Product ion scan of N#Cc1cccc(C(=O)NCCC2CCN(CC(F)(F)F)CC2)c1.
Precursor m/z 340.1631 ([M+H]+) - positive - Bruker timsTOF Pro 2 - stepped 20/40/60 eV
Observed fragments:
high (over 30%): 130.0290, 340.1640
mid (5 to 30%): 92.0308, 102.0340, 112.0371, 194.1156
low (up to 5%): 95.0857, 147.0557
Collision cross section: 176.7
